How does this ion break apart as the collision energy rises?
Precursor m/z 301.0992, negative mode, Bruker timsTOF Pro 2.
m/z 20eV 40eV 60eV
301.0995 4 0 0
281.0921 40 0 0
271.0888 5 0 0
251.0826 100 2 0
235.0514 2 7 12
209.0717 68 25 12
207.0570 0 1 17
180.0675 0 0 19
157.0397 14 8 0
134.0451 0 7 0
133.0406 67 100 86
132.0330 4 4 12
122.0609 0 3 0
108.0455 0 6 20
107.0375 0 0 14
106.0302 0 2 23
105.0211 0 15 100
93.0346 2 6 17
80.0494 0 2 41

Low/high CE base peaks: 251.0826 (C15H11N2O2-) / 105.0211 (C6H3NO-).
{"adduct": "[M-H]-", "fragments": "281.0921 C16H13N2O3-, 251.0826 C15H11N2O2-, 235.0514 C14H7N2O2-, 209.0717 C13H9N2O-, 157.0397 C9H5N2O-, 133.0406 C7H5N2O-, 132.0330 C7H4N2O-, 108.0455 C6H6NO-", "formula": "C16H15FN2O3", "smiles": "Cn1ccc(C(=O)NC2(c3ccccc3F)COC2)cc1=O", "name": "N-[3-(2-fluorophenyl)oxetan-3-yl]-1-methyl-2-oxo-1,2-dihydropyridine-4-carboxamide"}
